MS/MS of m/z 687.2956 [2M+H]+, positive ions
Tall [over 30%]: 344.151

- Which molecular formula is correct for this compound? C20H17N5O
- Instrument: Bruker timsTOF Pro 2
- Collision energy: 40 eV
- CCS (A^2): 265.9
